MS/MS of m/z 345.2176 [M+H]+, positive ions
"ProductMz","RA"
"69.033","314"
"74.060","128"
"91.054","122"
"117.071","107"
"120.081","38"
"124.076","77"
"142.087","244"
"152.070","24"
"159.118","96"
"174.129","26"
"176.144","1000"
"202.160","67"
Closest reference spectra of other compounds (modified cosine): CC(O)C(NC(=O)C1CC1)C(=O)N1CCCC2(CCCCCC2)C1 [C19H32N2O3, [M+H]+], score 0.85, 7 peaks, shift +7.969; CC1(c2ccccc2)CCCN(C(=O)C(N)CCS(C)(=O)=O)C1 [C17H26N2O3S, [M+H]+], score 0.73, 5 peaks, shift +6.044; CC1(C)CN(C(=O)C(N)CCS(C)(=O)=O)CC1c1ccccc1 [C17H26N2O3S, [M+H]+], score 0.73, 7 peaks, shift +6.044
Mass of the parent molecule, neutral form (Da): 344.2100
Possible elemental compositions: C20H28N2O3 (+1.0 ppm), C10H29FN8O2S (-4.4 ppm), C19H33ClO3 (-4.4 ppm), C12H29FN4O6 (+9.3 ppm); 26 CHNOPSFCl formulas within 10 ppm
Anyone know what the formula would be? C20H28N2O3
Diagnostic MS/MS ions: 91.054 = benzyl/tropylium
Anyone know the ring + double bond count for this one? 8
Give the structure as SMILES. c1cccc(C2CN(C(=O)C(NC(=O)C3CC3)C(C)O)CC2(C)C)c1
Instrument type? Bruker timsTOF Pro 2
Collision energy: 40 eV
CCS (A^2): 186.9
